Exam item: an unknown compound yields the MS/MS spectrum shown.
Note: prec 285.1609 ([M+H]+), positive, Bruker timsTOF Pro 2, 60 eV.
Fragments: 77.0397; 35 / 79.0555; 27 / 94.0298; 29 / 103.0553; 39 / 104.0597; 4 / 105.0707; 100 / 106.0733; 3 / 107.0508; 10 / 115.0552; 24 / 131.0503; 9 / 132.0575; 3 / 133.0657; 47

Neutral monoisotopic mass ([M+H]+): 285.1609 - 1.0073 = 284.1536 Da
A 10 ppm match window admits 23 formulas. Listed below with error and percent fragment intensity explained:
C14H21FN2O3 0.0 ppm, 89%
C17H20N2O2 +4.0 ppm, 99%
C12H21ClN6 +7.0 ppm, 90%
C10H17FN8O +9.5 ppm, 99%
Fragment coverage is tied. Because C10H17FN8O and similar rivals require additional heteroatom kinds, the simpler C17H20N2O2 is chosen (+4.0 ppm; RDBE 9).
Fragment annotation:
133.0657 C9H9O+, loss of C8H12N2O
105.0707 C8H9+, loss of C9H12N2O2
103.0553 C8H7+, loss of C9H14N2O2
94.0298 C5H4NO+, loss of C12H17NO
77.0397 C6H5+, loss of C11H16N2O2; phenyl
Assign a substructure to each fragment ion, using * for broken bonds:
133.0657 *C1CCc2c(O)cccc21
94.0298 *C(=O)c1cccn1*
These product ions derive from CC(C)n1cccc1C(=O)NC1CCc2c(O)cccc21, molecular formula C17H20N2O2.
